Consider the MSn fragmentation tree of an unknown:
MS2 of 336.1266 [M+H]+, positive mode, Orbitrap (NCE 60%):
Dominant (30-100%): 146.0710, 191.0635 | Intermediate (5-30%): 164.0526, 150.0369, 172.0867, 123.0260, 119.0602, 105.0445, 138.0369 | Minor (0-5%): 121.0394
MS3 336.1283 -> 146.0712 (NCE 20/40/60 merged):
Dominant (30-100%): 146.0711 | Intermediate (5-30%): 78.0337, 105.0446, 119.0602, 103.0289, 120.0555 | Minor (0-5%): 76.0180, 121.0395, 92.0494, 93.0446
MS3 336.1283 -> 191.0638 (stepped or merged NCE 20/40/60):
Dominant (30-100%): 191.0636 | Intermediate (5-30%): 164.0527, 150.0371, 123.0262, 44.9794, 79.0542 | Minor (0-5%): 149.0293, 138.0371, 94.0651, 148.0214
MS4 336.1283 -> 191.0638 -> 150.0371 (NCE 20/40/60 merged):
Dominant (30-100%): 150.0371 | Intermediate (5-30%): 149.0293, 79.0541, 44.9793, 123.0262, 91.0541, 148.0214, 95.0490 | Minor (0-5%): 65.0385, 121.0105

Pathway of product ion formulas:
C18H18N5S+ -(C10H10N2S)-> C8H8N3+
C18H18N5S+ -(C8H7N3)-> C10H11N2S+ -(C2H3N)-> C8H8NS+
Q: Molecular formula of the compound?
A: C18H17N5S
Q: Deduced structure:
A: Cc1cccc2sc(N3CCN(c4ncccc4C#N)CC3)nc12
